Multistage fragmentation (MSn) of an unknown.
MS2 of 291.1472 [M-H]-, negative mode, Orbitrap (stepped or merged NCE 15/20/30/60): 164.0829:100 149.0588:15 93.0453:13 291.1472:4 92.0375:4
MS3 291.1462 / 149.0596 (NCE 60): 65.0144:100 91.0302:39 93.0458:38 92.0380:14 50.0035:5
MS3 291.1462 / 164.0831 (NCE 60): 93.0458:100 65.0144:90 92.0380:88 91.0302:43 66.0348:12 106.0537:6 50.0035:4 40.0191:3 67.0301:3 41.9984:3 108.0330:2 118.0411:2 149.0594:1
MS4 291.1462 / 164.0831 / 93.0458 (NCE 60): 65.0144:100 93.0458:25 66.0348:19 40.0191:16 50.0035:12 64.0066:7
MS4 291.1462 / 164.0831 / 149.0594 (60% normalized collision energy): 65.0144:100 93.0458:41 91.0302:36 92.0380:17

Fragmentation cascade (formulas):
C14H19N4O3-, minus C7H12NO2 gives C7H7N3O-
C14H19N4O3-, minus C6H9NO2 gives C8H10N3O-, minus C3H5NO gives C5H5N2-
C14H19N4O3-, minus C6H9NO2 gives C8H10N3O-, minus CH3 gives C7H7N3O-
formula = C14H20N4O3
smiles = CN(C)C(=O)c1cc(NC(=O)NC2(C)CCOC2)ccn1
